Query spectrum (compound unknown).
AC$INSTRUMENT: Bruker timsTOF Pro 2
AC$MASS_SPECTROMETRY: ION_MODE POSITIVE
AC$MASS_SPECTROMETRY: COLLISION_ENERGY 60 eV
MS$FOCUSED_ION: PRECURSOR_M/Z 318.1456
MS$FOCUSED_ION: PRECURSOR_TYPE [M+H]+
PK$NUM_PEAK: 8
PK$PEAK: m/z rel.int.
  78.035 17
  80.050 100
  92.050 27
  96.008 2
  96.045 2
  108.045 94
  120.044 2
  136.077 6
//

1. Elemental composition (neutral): C16H19N3O4
2. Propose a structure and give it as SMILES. CCOc1ncccc1CNC(=O)c1ncoc1C1CCCO1
3. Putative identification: N-[(2-ethoxypyridin-3-yl)methyl]-5-(oxolan-2-yl)-1,3-oxazole-4-carboxamide
